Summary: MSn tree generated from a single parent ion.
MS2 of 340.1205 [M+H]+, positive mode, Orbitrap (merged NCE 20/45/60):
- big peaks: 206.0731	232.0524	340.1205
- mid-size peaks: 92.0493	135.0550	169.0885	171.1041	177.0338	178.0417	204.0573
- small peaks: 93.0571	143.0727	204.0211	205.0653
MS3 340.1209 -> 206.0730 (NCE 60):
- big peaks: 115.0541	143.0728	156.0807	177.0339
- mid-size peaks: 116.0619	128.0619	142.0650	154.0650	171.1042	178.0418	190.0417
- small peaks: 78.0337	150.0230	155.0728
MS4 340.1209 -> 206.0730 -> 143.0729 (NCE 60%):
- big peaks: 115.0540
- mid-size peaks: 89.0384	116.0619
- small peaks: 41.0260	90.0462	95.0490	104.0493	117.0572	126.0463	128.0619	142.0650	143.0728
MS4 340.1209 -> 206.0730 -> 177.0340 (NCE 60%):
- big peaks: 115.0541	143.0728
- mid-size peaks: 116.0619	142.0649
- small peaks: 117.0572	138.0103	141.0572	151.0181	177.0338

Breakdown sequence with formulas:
C19H19ClN3O+ -(C7H6N2O)-> C12H13ClN+ -(C2H5)-> C10H8ClN+
1. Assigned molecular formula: C19H18ClN3O
2. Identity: 4-(4-CHLOROPHENYL)-1-ETHYL-N-[(PYRIDIN-3-YL)METHYL]-1H-PYRROLE-2-CARBOXAMIDE
3. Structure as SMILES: CCn1cc(-c2ccc(Cl)cc2)cc1C(=O)NCc1cccnc1
